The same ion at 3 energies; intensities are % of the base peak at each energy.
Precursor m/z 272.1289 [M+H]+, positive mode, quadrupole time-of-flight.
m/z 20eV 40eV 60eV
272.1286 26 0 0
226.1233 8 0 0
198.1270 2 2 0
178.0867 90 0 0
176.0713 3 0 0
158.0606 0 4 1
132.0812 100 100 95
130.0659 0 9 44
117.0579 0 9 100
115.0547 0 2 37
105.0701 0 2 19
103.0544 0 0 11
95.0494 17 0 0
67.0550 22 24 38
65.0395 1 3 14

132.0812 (C9H10N+) is most intense at low collision energy but is overtaken by 117.0579 (C8H7N+) at high collision energy.
FRAGMENTS	178.0867 C10H12NO2+, 132.0812 C9H10N+, 130.0659 C9H8N+, 117.0579 C8H7N+, 115.0547 C9H7+, 105.0701 C8H9+, 103.0544 C8H7+, 95.0494 C6H7O+
FORMULA	C16H17NO3
SMILES	O=C(O)C1CCN(C(=O)C2CC=CC2)c2ccccc21
NAME	1-(cyclopent-3-ene-1-carbonyl)-1,2,3,4-tetrahydroquinoline-4-carboxylic acid
